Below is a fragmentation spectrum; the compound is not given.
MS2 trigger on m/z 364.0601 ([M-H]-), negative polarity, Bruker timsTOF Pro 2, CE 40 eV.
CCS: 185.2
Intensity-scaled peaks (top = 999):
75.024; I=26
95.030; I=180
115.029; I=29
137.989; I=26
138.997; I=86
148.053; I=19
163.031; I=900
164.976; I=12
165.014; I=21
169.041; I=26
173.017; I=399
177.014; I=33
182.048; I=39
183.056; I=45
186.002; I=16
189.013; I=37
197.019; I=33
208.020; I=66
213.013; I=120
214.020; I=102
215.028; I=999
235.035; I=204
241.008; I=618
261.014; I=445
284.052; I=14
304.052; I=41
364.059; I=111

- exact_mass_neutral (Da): 365.0668
- Determine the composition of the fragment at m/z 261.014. C12H6FN2O2S-
- Which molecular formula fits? C16H16FN3O2S2
- Functional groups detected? amide, thioether, benzene ring, thiazole, aryl fluoride
- Inferred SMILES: C(C(=O)N1CCSCC1)c1csc(NC(=O)c2ccccc2F)n1
